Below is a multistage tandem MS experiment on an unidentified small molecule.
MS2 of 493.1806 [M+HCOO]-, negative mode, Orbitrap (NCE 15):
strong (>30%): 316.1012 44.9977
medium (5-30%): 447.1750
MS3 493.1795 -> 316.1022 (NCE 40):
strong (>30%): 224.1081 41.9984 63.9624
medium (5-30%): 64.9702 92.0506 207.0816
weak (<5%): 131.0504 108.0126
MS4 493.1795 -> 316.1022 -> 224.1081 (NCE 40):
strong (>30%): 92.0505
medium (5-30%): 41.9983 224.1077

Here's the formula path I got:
C27H29N2O5S- -(C10H11NO2)-> C17H18NO3S- -(C2H4O2S)-> C15H14NO-
Question: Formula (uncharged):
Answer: C26H28N2O3S
Question: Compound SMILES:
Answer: O=C(CC(c1ccccc1)c1ccccc1)NCCS(=O)(=O)N1CCc2ccccc2C1
